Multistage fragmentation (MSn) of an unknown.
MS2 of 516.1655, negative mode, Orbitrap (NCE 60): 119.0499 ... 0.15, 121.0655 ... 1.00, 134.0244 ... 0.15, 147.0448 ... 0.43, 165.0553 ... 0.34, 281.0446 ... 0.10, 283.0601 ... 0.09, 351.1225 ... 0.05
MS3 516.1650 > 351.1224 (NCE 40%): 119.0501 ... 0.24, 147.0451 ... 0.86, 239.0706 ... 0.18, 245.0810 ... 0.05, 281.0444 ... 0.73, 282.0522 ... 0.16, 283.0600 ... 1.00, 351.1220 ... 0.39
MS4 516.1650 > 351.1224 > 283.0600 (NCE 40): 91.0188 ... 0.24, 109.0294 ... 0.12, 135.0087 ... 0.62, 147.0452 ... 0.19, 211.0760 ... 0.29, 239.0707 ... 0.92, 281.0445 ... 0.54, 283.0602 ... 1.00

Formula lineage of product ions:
C29H26NO8- -(C8H7NO3)-> C21H19O5- -(C5H8)-> C16H11O5-
Q: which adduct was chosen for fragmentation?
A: [M-H]-
Q: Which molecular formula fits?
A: C29H27NO8
Q: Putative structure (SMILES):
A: O=C(O)CCc1cc(C(=O)c2ccc(OC3CCCC3)cc2O)ccc1OCc1ccc2c(=O)[nH]oc2c1
